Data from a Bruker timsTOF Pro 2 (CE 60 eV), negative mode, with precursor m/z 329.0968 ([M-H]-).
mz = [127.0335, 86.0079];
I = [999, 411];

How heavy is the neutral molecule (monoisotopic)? 330.1038. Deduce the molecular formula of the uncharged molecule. C17H18N2O3S. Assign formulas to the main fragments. 127.0335 C5H7N2S-; 86.0079 C3H4NS-. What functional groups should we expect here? carboxylic acid, amide, benzene ring, thiazole. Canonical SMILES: O=C(O)c1csc(CCNC(=O)C2CCCc3ccccc32)n1. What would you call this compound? 2-{2-[(1,2,3,4-tetrahydronaphthalen-1-yl)formamido]ethyl}-1,3-thiazole-4-carboxylic acid.
